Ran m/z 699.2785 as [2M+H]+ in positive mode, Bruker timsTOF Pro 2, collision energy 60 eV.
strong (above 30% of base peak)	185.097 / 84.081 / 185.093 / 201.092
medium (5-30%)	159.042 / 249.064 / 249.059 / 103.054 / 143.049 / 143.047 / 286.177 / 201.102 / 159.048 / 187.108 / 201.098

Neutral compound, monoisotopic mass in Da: 349.1348. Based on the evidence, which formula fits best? C18H23NO4S. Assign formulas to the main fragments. 249.059 C13H13O3S+; 185.097 C13H13O+; 143.049 C10H7O+; 84.081 C5H10N+. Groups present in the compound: sulfonamide, benzene ring. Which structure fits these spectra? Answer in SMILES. C(CC)Oc1ccc2cc(S(=O)(=O)NCC3CCCO3)ccc2c1.
